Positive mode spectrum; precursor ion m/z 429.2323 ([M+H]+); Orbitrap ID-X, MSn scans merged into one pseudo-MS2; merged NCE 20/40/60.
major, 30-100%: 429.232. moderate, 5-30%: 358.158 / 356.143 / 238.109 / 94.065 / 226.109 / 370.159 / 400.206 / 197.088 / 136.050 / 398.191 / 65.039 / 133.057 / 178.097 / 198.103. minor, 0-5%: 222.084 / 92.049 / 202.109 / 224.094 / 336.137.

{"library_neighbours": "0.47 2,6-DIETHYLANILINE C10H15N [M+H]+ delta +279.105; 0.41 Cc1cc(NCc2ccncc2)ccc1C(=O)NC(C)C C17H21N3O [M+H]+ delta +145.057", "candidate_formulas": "C21H26F2N8 (+0.4 ppm), C13H30F2N10O2S (+1.9 ppm), C20H30F6N2O (-2.8 ppm), C10H28F4N10O4 (+4.5 ppm), C15H28F4N8O2 (-4.9 ppm); 53 CHNOPSFCl formulas within 5 ppm", "formula": "C21H26F2N8", "class": "Pyrazolopyridines", "smiles": "CC(C)n1ncc2cnc(Nc3cc(C4CCNC4)nc(N4CCC(F)(F)C4)n3)cc21"}
